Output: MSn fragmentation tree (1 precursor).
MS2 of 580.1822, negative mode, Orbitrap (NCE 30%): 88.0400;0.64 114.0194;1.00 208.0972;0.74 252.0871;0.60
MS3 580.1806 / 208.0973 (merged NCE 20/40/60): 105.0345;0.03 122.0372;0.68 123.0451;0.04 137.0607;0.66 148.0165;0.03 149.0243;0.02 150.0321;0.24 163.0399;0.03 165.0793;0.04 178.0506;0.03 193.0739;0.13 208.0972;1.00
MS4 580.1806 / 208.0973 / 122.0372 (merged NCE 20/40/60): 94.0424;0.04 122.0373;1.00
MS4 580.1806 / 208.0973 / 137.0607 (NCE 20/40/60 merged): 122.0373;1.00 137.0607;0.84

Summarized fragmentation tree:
C30H30NO11-, minus C19H16O8 gives C11H14NO3-, minus C4H8NO gives C7H6O2-
C30H30NO11-, minus C19H16O8 gives C11H14NO3-, minus C3H5NO gives C8H9O2-
adduct: [M-H]-
formula: C30H31NO11
smiles: COc1cc(C)c(C(=O)Oc2cc(C)c(C(=O)Oc3cc(C)c(C(=O)NC(C)C(=O)O)c(O)c3)c(OC)c2)c(OC)c1
name: Amidepsine E
